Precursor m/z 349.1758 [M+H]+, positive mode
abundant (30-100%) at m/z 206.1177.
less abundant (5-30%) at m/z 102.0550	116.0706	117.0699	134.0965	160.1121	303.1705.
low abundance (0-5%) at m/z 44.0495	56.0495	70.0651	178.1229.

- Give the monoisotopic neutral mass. 348.1685
- Candidate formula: C18H24N2O5
- For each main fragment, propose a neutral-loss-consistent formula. 303.1705 C17H23N2O3+; 206.1177 C12H16NO2+; 160.1121 C11H14N+; 116.0706 C5H10NO2+; 102.0550 C4H8NO2+
- Do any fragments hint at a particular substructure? 70.0651 = pyrrolinium (proline/pyrrolidine immonium)
- Name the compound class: Amino acids, peptides, and analogues
- Inferred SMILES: CC(NC(CCc1ccccc1)C(=O)O)C(=O)N1CCCC1C(=O)O
- Which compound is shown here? Enalaprilat
- Instrument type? Orbitrap ID-X
- Which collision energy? NCE 30%
